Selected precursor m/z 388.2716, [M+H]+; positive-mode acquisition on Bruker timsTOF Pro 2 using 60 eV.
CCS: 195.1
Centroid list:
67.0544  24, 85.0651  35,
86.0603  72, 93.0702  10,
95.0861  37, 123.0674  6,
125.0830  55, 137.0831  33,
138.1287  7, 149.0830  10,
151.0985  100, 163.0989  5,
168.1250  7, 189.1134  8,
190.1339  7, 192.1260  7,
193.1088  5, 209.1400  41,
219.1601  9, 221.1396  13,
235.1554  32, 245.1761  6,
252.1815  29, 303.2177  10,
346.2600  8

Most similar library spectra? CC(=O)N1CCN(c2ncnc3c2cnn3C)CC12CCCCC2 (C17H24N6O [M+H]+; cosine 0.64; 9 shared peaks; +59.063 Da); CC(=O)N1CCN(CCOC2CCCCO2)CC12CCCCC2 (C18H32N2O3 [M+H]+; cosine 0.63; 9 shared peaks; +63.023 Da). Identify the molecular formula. C21H33N5O2. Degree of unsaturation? 8. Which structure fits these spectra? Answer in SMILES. CC(=O)N1CCN(c2nnc(C3CC3)n2CC2CCCO2)CC12CCCCC2. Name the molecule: 1-(4-{5-cyclopropyl-4-[(oxolan-2-yl)methyl]-4H-1,2,4-triazol-3-yl}-1,4-diazaspiro[5.5]undecan-1-yl)ethan-1-one.
